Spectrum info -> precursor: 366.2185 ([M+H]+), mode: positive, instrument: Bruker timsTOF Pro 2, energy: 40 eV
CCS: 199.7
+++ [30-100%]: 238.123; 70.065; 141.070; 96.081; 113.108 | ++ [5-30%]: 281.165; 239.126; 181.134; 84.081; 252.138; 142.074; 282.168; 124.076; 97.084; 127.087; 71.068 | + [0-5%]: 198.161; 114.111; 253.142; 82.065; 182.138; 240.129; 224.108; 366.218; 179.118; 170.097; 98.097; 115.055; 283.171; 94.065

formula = C22H27N3O2
smiles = O=C(Cc1ccc2ccccc2c1)NC1CCN(CC(=O)NC2CC2)CC1
